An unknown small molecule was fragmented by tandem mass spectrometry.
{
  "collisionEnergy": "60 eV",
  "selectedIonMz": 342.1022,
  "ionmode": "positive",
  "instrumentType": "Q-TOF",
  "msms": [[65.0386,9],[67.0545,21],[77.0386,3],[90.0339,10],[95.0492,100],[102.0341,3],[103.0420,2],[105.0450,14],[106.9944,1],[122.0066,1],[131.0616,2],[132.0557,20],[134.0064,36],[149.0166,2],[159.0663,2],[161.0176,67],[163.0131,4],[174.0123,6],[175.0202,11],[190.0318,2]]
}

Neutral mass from [M+H]+: 342.1022 - 1.0073 = 341.0949 Da.
Candidates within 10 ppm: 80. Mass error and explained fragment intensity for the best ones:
C16H15N5O2S +0.8 ppm, 98%
C13H16FN5O3S -2.5 ppm, 98%
C14H20N3O3PS -4.0 ppm, 96%
Fragment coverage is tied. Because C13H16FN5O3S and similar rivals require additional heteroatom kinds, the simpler C16H15N5O2S is chosen (+0.8 ppm; RDBE 12).
What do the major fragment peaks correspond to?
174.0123 C8H4N3S+, loss of C8H12N2O2
95.0492 C6H7O+, loss of C10H9N5OS
90.0339 C6H4N+, loss of C10H12N4O2S
67.0545 C5H7+, loss of C11H9N5O2S
65.0386 C5H5+, loss of C11H11N5O2S
Bond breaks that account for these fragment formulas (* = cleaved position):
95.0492 *C(C)c1ccco1
Formula C16H15N5O2S - structure CC(NC(=O)CSc1nnc2[nH]c3ccccc3n12)c1ccco1.
